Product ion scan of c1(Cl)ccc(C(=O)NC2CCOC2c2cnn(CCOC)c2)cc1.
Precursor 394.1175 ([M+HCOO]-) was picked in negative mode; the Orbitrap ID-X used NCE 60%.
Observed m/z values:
# 30-100%
41.998 44.998
# 5-30%
93.045 111.000 154.006
# 0-5%
125.072 153.011 204.077
